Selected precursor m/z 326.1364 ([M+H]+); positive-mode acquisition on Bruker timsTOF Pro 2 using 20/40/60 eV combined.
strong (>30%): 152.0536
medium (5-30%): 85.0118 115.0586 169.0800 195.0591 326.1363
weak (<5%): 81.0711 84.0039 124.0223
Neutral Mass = 325.1283
Precursor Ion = C15H24N3OS2+
Fragments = 195.0591 C9H11N2OS+, 169.0800 C8H13N2S+, 152.0536 C8H10NS+, 115.0586 C6H11S+, 85.0118 C4H5S+
Formula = C15H23N3OS2
Rdbe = 6
Groups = urea; thioether; thiazole
Smiles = CC(NC(=O)NCC1(C)CCCS1)c1csc(C2CC2)n1
